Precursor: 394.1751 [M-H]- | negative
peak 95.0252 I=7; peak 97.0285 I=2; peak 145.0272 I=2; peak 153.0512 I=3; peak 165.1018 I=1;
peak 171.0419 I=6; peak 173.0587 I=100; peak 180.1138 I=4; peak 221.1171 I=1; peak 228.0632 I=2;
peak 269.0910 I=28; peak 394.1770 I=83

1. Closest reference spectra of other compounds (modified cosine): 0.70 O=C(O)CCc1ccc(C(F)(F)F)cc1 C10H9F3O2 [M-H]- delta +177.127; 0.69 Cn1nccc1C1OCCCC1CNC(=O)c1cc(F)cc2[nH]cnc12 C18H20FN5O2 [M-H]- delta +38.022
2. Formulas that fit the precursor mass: C20H24F3N3O2 (+0.8 ppm), C14H26FN5O7 (+1.9 ppm), C18H29F3NO3P (-3.4 ppm), C16H31FN3O3PS (+4.0 ppm), C25H24F3N (-9.4 ppm); 83 CHNOPSFCl formulas within 10 ppm
3. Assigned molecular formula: C20H24F3N3O2
4. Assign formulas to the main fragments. 269.0910 C13H12F3N2O-; 180.1138 C9H14N3O-; 173.0587 C9H8F3-; 171.0419 C9H6F3-; 95.0252 C4H3N2O-
5. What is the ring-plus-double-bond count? 9
6. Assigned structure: CC(Cc1nc(CC(=O)NC2CCCCC2)no1)c1cccc(C(F)(F)F)c1
7. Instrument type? Bruker timsTOF Pro 2
8. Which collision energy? 20/40/60 eV combined
9. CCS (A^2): 192.9
